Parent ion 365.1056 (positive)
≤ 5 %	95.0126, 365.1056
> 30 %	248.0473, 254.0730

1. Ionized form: [M+H]+
2. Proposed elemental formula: C21H17ClN2O2
3. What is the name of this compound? N-[2-(2-chlorophenyl)-2-(1H-indol-3-yl)ethyl]furan-2-carboxamide
4. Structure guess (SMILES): O=C(NCC(c1ccccc1Cl)c1c[nH]c2ccccc12)c1ccco1
5. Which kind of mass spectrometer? Orbitrap ID-X
6. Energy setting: NCE 15
